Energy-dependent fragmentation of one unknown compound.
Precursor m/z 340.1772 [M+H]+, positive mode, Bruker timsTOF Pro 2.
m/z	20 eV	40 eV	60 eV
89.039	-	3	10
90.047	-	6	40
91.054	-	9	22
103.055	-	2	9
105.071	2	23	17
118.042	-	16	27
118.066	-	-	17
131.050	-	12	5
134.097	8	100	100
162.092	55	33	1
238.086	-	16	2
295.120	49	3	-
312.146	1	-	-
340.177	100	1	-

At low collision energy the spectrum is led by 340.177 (C18H22N5O2+); at high energy, 134.097 (C9H12N+) takes over.
Q: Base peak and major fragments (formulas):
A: 295.120 C16H15N4O2+, 162.092 C10H12NO+, 134.097 C9H12N+, 131.050 C9H7O+, 118.066 C8H8N+, 118.042 C6H4N3+, 91.054 C7H7+, 90.047 C7H6+
Q: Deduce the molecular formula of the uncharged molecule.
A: C18H21N5O2
Q: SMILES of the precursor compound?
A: CCN(Cc1ccc(C(=O)N(C)C)cc1)c1ncnc2onc(C)c12
